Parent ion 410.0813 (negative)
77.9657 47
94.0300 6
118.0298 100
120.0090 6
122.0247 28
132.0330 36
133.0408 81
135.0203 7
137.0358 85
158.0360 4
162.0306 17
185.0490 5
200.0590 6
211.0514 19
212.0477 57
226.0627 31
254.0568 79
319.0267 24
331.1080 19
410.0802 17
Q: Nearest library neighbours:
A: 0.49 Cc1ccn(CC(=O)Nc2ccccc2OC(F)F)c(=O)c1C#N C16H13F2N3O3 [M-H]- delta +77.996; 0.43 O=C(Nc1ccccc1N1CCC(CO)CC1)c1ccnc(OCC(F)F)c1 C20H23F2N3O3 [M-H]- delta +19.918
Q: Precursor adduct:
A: [M-H]-
Q: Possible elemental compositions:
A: C20H17N3O5S (-0.8 ppm), C12H16ClF6N5O2 (-2.7 ppm), C11H19F5N5O2PS (-7.7 ppm), C14H23Cl2F4N3S (-9.8 ppm), C10H15ClF5N7O3 (+9.9 ppm); 208 CHNOPSFCl formulas within 10 ppm
Q: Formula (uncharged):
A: C20H17N3O5S
Q: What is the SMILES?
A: Cc1oc(S(N)(=O)=O)cc1-c1nc(-c2ccccc2OCc2ccccc2)no1
Q: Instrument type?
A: Bruker timsTOF Pro 2
Q: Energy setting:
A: 40 eV
Q: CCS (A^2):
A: 203.0
